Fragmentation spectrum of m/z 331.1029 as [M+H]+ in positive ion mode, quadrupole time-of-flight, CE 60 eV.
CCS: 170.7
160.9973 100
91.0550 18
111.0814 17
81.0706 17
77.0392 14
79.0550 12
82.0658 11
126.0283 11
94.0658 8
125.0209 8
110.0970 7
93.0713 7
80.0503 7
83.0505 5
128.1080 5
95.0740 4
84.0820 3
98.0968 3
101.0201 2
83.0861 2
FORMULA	C15H17ClF2N2O2
SMILES	O=C(NCc1cc(F)c(Cl)cc1F)NC1CC12CCOCC2
